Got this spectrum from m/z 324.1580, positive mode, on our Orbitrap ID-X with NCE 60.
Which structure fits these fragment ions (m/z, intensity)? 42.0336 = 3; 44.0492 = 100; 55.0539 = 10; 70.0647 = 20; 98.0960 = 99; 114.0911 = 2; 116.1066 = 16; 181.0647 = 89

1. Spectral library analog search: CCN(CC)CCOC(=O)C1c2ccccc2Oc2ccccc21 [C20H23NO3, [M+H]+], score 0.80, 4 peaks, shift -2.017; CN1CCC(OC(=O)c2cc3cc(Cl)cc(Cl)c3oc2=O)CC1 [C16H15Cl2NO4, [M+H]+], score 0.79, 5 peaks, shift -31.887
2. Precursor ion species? [M+H]+
3. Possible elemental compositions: C14H22N5O2P (-1.2 ppm), C12H22F5NO3 (-3.9 ppm), C20H21NO3 (-4.4 ppm), C8H18F5N7O (+4.4 ppm); 20 CHNOPSFCl formulas within 5 ppm
4. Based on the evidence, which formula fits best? C20H21NO3
5. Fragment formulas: 181.0647 C13H9O+; 98.0960 C6H12N+; 44.0492 C2H6N+
6. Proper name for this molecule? Xanthene-9-carboxylic acid, 1-methyl-4-piperidinyl ester
7. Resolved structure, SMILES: CN1CCC(OC(=O)C2c3ccccc3Oc3ccccc32)CC1
